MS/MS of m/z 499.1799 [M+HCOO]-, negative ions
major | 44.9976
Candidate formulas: C24H24F2N4O3 (+0.1 ppm), C17H34Cl2F2N2O5 (+0.9 ppm), C25H28FN2O3P (-1.0 ppm), C11H23F5N10O4 (-1.5 ppm); 114 CHNOPSFCl formulas within 5 ppm. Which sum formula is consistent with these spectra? C24H24F2N4O3. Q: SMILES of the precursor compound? CC(=O)N1CCN(C(=O)c2cn(Cc3ccc(F)cc3)nc2OCc2ccc(F)cc2)CC1. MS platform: Orbitrap ID-X. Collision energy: NCE 60%.
